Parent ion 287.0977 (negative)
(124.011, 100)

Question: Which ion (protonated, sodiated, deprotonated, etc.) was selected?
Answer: [M-H]-
Question: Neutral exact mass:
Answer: 288.1045
Question: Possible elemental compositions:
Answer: C14H16N4OS (+1.7 ppm), C11H23ClFO3P (-2.6 ppm), C9H11F3N8 (-3.1 ppm); 38 CHNOPSFCl formulas within 10 ppm
Question: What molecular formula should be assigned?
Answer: C14H16N4OS
Question: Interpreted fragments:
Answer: 124.011 C5H4N2S-
Question: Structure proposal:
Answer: CCSc1ccc(NC(=O)NCc2ccncc2)cn1
Question: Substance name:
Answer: 3-[6-(ethylsulfanyl)pyridin-3-yl]-1-[(pyridin-4-yl)methyl]urea
Question: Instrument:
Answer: Bruker timsTOF Pro 2
Question: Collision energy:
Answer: 40 eV
Question: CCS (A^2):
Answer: 174.6
